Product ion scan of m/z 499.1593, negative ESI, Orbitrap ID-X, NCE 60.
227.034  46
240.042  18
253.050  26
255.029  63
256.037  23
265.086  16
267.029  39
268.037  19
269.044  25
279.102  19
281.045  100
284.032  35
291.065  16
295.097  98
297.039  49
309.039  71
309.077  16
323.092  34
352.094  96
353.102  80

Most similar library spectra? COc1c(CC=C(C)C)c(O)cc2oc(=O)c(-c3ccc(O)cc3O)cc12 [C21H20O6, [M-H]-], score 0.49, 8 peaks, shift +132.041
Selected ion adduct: [M-H]-
Neutral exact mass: 500.1682
Candidate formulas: C19H32F3N4O2PS2 (+1.9 ppm), C26H28O10 (-3.3 ppm), C13H35ClFN8O3PS2 (-3.6 ppm), C17H30F2N6O5S2 (-4.3 ppm); 214 CHNOPSFCl formulas within 5 ppm
Based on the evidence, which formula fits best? C26H28O10
Annotated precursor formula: C26H27O10-
Peak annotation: 353.102 C20H17O6-; 352.094 C20H16O6-; 309.039 C17H9O6-; 295.097 C18H15O4-; 281.045 C16H9O5-
Losses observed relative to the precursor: C6H10O4 (an anhydro-deoxyhexose) to 353.102
Key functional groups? phenol; alcohol; glycoside; benzene ring; prenyl
Best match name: Baohuoside II
Predicted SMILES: CC1OC(Oc2c(-c3ccc(O)cc3)oc3c(CC=C(C)C)c(O)cc(O)c3c2=O)C(O)C(O)C1O
Known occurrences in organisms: Epimedium sagittatum, Epimedium wushanense, among others
